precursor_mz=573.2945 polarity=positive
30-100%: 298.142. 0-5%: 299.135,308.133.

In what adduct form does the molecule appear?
[2M+Na]+
Elemental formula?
C16H21NO3
Can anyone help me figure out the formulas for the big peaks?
298.142 C16H21NNaO3+
MS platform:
Bruker timsTOF Pro 2
CE:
60 eV
CCS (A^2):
245.9
